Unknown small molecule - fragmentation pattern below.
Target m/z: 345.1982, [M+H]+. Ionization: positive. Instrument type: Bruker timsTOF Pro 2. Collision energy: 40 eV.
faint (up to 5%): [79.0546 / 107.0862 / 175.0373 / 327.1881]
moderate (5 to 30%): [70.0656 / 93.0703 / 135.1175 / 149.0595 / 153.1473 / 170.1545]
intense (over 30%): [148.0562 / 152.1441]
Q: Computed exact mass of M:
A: 344.1900
Q: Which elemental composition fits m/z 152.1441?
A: C10H18N+
Q: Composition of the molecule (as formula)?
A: C20H25FN2O2
Q: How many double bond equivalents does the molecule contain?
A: 9
Q: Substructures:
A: amide; alcohol; benzene ring; indole; pyrrolidine; aryl fluoride
Q: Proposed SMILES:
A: O=C(Cc1c[nH]c2cc(F)ccc12)N1CCCC1C1CCCCC1O
